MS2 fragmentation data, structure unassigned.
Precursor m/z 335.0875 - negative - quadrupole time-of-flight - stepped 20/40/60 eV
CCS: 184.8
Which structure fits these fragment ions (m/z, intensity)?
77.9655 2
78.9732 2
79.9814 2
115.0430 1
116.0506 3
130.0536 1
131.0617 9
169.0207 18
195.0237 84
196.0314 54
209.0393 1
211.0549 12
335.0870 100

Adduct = [M-H]-
Formula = C16H17FN2O3S
Smiles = S(N)(=O)(=O)c1ccc2c(c1)N(Cc1ccc(OC)c(F)c1)CC2
